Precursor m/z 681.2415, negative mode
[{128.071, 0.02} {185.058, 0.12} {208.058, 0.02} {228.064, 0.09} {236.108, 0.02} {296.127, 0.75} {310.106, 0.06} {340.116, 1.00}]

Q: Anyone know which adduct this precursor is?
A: [2M-H]-
Q: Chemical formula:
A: C17H18F3NO3
Q: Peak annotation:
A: 340.116 C17H17F3NO3-; 296.127 C16H17F3NO-; 185.058 C10H8F3-
Q: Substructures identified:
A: carboxylic acid; amide; benzene ring; pyrrolidine; trifluoromethyl
Q: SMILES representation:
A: CC1(C(=O)O)CCN(C(=O)C2CC2c2ccccc2C(F)(F)F)C1
Q: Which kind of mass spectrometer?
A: Bruker timsTOF Pro 2
Q: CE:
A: 60 eV
Q: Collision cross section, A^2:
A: 247.4
